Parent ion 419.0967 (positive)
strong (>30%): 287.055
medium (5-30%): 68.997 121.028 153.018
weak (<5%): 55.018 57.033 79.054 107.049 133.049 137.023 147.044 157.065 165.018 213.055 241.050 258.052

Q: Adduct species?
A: [M+H]+
Q: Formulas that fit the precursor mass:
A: C14H25ClFN2O5PS (0.0 ppm), C14H22ClF6O3P (-1.2 ppm), C20H18O10 (-1.4 ppm), C11H17F3N6O6S (+2.8 ppm), C17H18N6O3S2 (+3.0 ppm); 131 CHNOPSFCl formulas within 5 ppm
Q: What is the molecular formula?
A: C20H18O10
Q: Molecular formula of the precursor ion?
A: C20H19O10+
Q: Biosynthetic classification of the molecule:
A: Shikimates and Phenylpropanoids; Flavonoids; Flavonols
Q: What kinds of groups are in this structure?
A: phenol, alcohol, benzene ring
Q: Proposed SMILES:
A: O=c1c(OC2OC(CO)C(O)C2O)c(-c2ccc(O)cc2)oc2cc(O)cc(O)c12
Q: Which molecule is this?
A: Juglanin
Q: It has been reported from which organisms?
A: Rosa gallica, Polygonum aviculare, Phlebodium decumanum and 24 more
Q: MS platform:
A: Orbitrap ID-X, MSn scans merged into one pseudo-MS2
Q: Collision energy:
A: NCE 15/20/40/60 merged
